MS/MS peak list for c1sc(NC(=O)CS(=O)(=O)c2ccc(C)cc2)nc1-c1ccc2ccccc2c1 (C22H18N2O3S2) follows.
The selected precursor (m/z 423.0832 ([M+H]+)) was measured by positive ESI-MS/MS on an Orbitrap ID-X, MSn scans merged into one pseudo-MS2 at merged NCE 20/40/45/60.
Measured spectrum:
227.0638 100
423.0834 57
185.0419 37
141.0698 34
226.0560 30
184.0341 28
152.0620 21
253.0431 10
167.0730 9
119.0602 8
91.0541 8
155.0158 8
200.0528 8
154.0650 7
115.0542 7
168.0808 6
65.0385 6
139.0542 6
150.0463 5
109.0646 4
